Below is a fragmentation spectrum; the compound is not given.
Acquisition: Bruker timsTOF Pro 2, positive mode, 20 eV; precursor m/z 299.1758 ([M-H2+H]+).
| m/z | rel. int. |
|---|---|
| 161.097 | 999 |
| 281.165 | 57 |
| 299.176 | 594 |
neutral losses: H2O (water) to 281.165
formula: C18H24N2O2
smiles: O=C(NCC1CCOC1c1ccccc1)NC1C=CCCC1
